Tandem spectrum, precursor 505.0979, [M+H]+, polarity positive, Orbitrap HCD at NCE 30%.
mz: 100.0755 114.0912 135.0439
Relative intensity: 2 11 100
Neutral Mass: 504.0910
Formula: C23H25IN2O3
Diagnostic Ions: 135.0439 = methylenedioxybenzyl or methoxybenzoyl; 100.0755 = methylene-morpholinium
Smiles: COc1ccc(C(=O)c2c(C)n(CCN3CCOCC3)c3cc(I)ccc23)cc1
